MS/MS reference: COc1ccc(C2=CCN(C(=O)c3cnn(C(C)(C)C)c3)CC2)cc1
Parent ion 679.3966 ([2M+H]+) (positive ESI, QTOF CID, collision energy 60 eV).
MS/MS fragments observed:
small peaks (≤ 5 %): [153.090 / 174.104 [C10H12N3+] / 190.126 [C12H16NO+] / 284.137 / 311.176]
mid-size peaks (5–30 %): [124.051 / 152.085 / 161.099 [C11H13O+] / 173.098 [C12H13O+] / 285.142]
big peaks (> 30 %): [95.025 [C4H3N2O+] / 151.087 / 180.111 / 340.203]
Collision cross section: 277.7
